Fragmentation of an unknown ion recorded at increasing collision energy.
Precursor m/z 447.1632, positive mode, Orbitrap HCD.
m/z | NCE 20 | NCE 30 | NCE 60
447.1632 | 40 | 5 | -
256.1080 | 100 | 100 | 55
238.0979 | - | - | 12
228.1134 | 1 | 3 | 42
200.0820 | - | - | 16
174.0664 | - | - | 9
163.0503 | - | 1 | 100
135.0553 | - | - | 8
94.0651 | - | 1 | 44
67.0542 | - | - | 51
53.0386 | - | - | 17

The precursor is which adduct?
[M+H]+
Which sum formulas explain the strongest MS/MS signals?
256.1080 C14H14N3O2+; 238.0979 C14H12N3O+; 228.1134 C13H14N3O+; 200.0820 C11H10N3O+; 94.0651 C6H8N+; 67.0542 C5H7+; 53.0386 C4H5+
Which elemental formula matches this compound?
C22H21F3N4O3
Output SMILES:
COc1ccc(C(F)(F)F)cc1NC(=O)C1CCCN(c2ccc(-c3ccco3)nn2)C1
